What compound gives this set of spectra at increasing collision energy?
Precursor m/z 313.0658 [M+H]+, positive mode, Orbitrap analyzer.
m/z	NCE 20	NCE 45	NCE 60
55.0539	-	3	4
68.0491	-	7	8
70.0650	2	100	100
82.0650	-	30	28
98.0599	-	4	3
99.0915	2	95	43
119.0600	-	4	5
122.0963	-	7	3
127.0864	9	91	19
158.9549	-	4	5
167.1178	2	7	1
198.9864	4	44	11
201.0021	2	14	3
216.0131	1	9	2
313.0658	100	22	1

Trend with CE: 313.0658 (C12H18BrN4O+) dominant early, 70.0650 (C4H8N+) dominant late.
- Neutral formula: C12H17BrN4O
- Proposed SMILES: O=C1NCCCC1N1CC(Cn2cc(Br)cn2)C1
- State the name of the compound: 3-{3-[(4-bromo-1H-pyrazol-1-yl)methyl]azetidin-1-yl}piperidin-2-one
